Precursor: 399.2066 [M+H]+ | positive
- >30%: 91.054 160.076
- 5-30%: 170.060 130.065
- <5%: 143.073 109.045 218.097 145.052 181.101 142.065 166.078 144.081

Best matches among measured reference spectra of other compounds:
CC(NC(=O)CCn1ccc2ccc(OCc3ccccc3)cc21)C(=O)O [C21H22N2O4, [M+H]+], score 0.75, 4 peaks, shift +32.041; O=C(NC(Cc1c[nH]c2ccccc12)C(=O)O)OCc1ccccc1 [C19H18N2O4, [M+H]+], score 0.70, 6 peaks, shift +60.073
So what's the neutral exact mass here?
398.1994
Possible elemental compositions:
C26H26N2O2 (-0.3 ppm), C13H28ClF5N6 (+2.3 ppm), C23H27FN2O3 (-3.1 ppm); 44 CHNOPSFCl formulas within 5 ppm
Write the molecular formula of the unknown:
C26H26N2O2
Peak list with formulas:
170.060 C11H8NO+, 160.076 C10H10NO+, 91.054 C7H7+
Functional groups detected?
ester, methoxy, tertiary amine, benzene ring, indole
Predicted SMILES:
COC(=O)C(Cc1c[nH]c2ccccc12)N(Cc1ccccc1)Cc1ccccc1
Name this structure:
TRPM8 antagonist 2
Which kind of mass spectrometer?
Orbitrap ID-X
Which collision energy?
NCE 60
